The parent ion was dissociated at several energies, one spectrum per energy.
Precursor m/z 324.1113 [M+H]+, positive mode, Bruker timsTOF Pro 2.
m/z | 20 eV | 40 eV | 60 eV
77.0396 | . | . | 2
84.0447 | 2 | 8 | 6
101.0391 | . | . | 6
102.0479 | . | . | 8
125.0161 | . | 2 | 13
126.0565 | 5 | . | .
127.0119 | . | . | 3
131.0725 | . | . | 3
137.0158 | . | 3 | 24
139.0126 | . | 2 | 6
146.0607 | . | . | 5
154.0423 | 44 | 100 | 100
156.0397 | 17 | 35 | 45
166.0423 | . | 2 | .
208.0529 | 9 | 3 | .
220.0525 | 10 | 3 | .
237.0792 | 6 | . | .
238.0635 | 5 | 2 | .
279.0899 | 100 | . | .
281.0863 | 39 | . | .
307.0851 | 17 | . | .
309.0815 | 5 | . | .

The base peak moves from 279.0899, C14H16ClN2O2+, at the lowest energy to 154.0423, C8H9ClN+, at the highest.
{"formula": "C15H18ClN3O3", "smiles": "CC(=O)N1CC(C(=O)NC(C)(C(N)=O)c2cccc(Cl)c2)C1"}
